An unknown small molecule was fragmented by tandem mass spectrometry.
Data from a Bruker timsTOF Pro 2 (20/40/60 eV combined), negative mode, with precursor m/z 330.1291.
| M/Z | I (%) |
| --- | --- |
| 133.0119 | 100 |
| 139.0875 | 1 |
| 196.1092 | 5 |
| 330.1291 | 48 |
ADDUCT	[M-H]-
FORMULA	C17H21N3O2S
SMILES	CNC(=O)CN1CCC(NC(=O)c2csc3ccccc23)CC1
